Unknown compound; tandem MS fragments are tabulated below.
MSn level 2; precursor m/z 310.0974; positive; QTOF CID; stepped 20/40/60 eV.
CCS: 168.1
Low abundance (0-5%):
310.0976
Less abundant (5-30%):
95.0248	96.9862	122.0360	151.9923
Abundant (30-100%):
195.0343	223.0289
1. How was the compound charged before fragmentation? [M+H]+
2. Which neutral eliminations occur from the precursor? C4H9NO (morpholine) to 223.0289
3. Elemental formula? C12H15N5O3S
4. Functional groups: amide, aniline nitrogen, morpholine
5. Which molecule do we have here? 2-{methyl[5-(1,2-oxazol-3-yl)-1,3,4-thiadiazol-2-yl]amino}-1-(morpholin-4-yl)ethan-1-one
6. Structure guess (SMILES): CN(CC(=O)N1CCOCC1)c1nnc(-c2ccon2)s1
